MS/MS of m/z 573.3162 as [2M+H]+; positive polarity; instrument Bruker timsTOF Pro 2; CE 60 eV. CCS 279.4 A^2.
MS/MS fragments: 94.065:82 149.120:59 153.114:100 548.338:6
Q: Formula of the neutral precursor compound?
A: C14H18N6O
Q: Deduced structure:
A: O=C(c1n[nH]c2c1CCC2)N1CCn2c(CC)nnc2C1
